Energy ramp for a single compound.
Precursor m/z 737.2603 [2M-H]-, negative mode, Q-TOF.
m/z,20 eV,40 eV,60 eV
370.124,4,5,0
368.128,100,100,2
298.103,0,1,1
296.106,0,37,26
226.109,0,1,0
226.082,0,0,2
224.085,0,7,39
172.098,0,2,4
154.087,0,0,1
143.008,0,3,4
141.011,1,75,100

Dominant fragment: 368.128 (C18H23ClNO5-) at low energy, 141.011 (C7H6ClO-) at high energy.
- Assigned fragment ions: 368.128 C18H23ClNO5-; 296.106 C15H19ClNO3-; 224.085 C12H15ClNO-; 141.011 C7H6ClO-
- Top-ranked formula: C18H24ClNO5
- SMILES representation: Cc1cc(OC(C)C(=O)N(CCC(=O)O)C2CCOCC2)ccc1Cl
